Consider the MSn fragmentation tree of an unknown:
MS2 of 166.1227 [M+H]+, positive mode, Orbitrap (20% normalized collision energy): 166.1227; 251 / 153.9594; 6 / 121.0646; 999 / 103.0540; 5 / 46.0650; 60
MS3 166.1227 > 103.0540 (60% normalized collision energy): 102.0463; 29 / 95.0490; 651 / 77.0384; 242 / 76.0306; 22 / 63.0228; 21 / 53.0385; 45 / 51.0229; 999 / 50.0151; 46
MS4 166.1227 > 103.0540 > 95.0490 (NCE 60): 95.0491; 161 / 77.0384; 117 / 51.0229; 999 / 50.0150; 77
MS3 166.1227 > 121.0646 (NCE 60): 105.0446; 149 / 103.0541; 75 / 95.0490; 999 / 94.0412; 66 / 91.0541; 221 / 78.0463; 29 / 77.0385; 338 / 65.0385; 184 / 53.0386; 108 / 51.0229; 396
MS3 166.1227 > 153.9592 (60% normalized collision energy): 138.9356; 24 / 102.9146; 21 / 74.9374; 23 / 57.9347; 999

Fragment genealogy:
C10H16NO+ -(C2H9NO)-> C8H7+
C10H16NO+ -(C2H7N)-> C8H9O+
1. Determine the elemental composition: C10H15NO
2. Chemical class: Phenethylamines
3. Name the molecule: Hordenine
4. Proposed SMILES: CN(C)CCc1ccc(O)cc1
5. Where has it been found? Acacia holosericea, Acacia harpophylla, Acacia spirorbis, Acacia baileyana and others
